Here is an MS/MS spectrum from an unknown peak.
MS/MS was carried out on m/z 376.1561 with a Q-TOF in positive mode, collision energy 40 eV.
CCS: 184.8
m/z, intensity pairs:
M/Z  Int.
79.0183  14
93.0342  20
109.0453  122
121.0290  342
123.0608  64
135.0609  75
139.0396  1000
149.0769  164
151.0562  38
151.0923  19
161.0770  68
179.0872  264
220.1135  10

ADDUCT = [M+H]+
NEUTRAL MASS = 375.1482
PRECURSOR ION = C20H23FNO5+
FRAGMENTS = 179.0872 C11H12FO+, 149.0769 C10H10F+, 121.0290 C7H5O2+
DIAGNOSTIC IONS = 109.0453 = fluorobenzyl
FORMULA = C20H22FNO5
RDBE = 10
GROUPS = carboxylic acid; amide; benzene ring; furan; aryl fluoride
SMILES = Cc1oc(CN(C)C(=O)C2(c3ccc(F)cc3)CCOCC2)cc1C(=O)O
